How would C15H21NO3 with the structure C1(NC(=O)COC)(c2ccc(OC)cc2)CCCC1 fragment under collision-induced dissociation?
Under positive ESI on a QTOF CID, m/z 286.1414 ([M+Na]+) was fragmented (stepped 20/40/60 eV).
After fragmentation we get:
# m/z;Int.;Annotation
91.054;0.03;C7H7+
112.038;0.75;C3H7NNaO2+
119.049;0.03;C8H7O+
121.066;0.50;C8H9O+
175.112;0.25;C12H15O+
286.141;1.00;C15H21NNaO3+
CCS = 168.8
